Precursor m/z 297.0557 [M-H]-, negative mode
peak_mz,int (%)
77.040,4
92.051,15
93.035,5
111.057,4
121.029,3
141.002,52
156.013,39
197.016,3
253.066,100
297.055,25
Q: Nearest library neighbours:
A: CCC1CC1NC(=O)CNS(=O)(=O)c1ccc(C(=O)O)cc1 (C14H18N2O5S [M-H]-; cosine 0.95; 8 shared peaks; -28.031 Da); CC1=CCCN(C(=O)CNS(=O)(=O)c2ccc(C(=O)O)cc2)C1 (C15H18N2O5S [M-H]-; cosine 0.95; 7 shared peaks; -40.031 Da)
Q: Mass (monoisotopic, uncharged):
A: 298.0623
Q: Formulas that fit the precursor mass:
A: C12H11F5O3 (+0.5 ppm), C12H14N2O5S (+2.1 ppm), C14H15ClO5 (+7.3 ppm), C5H14F4N6S2 (-9.3 ppm); 61 CHNOPSFCl formulas within 10 ppm
Q: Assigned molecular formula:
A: C12H14N2O5S
Q: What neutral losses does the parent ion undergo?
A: CO2 (carbon dioxide) to 253.066
Q: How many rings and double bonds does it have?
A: 7
Q: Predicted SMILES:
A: O=C(CNS(=O)(=O)c1ccc(C(=O)O)cc1)NC1CC1
Q: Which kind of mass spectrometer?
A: Bruker timsTOF Pro 2
Q: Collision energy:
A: stepped 20/40/60 eV
Q: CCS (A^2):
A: 166.2
